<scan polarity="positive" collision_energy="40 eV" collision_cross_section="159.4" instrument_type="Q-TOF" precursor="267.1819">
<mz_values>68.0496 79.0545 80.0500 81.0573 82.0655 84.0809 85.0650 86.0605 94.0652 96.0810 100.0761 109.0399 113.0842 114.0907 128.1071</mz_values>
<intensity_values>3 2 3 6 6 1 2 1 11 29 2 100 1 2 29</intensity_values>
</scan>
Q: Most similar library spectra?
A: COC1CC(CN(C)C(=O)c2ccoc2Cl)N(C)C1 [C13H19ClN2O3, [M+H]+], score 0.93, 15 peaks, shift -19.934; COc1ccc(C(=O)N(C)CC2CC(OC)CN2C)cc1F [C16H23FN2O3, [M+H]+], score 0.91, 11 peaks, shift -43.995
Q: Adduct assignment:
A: [M+H]+
Q: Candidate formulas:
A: C13H22N4O2 (+1.3 ppm), C10H23FN4O3 (-3.0 ppm), C12H27ClN2O2 (-5.6 ppm), C12H26O6 (+6.3 ppm); 6 CHNOPSFCl formulas within 10 ppm
Q: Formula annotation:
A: C13H22N4O2
Q: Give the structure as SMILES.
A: COC1CC(CN(C)C(=O)c2cnn(C)c2)N(C)C1
